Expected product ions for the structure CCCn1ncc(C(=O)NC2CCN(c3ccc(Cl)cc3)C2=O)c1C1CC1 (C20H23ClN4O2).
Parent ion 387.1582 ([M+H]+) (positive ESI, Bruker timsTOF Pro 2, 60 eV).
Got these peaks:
80.0504 <55>  107.0612 <100> [C6H7N2+]  108.0454 <2>  135.0561 <22> [C7H7N2O+]  149.1083 <47>  177.1029 <8> [C10H13N2O+]
Ion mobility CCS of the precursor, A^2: 197.6
